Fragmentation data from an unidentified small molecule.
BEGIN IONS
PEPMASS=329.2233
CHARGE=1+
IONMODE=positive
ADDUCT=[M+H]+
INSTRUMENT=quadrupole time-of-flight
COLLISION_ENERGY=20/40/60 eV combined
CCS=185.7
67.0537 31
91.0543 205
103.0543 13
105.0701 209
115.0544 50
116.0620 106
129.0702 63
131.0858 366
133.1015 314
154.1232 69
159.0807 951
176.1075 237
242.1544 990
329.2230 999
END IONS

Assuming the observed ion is [M+H]+, M is 329.2233 - 1.0073 = 328.2160 Da.
A 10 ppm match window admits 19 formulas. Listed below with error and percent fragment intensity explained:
C20H28N2O2 +2.9 ppm, 99%
C10H26F2N8O2 +4.1 ppm, 60%
C15H29ClN6 +5.5 ppm, 54%
C13H25FN8O +7.6 ppm, 70%
Fragment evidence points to C20H28N2O2; deviation +2.9 ppm, 8 rings plus double bonds.
Subformula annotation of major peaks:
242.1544 C16H20NO+, loss of C4H9NO
176.1075 C11H14NO+, loss of C9H15NO
159.0807 C11H11O+, loss of C9H18N2O
133.1015 C10H13+, loss of C10H16N2O2
131.0858 C10H11+, loss of C10H18N2O2
105.0701 C8H9+, loss of C12H20N2O2
91.0543 C7H7+, loss of C13H22N2O2; benzyl/tropylium
Fragment-to-structure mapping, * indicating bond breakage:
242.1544 *C1CCCC1NC(=O)c1ccc(C)c2c1CCC2
176.1075 *NC(=O)c1ccc(C)c2c1CCC2
159.0807 *C(=O)c1ccc(C)c2c1CCC2
133.1015 *c1ccc(C)c2c1CCC2
Here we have N-[(1R,2S)-2-(3-hydroxypyrrolidin-1-yl)cyclopentyl]-7-methyl-2,3-dihydro-1H-indene-4-carboxamide, C20H28N2O2, whose SMILES is Cc1ccc(C(=O)NC2CCCC2N2CCC(O)C2)c2c1CCC2.
